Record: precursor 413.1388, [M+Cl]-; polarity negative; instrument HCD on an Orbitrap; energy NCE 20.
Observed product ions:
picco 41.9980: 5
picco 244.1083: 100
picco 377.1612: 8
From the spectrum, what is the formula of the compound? C21H22N4O3
Assign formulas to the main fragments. 377.1612 C21H21N4O3-; 244.1083 C13H14N3O2-; 41.9980 CNO-
Determine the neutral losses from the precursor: ClH (hydrogen chloride) to 377.1612
Q: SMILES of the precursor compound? C(#N)c1ccc(C2C(C(N)=O)=C(C)Nc3c(C)cnc(OCC)c32)c(OC)c1
Which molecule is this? Finerenone
